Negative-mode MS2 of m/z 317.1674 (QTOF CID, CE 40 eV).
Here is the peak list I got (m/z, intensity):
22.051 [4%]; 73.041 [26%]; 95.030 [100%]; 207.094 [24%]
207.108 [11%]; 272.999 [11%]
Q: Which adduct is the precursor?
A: [M-H]-
Q: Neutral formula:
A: C18H23FN2O2
Q: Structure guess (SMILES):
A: O=C(CC1CCCC1)NCC(=O)NC1CC1c1ccc(F)cc1
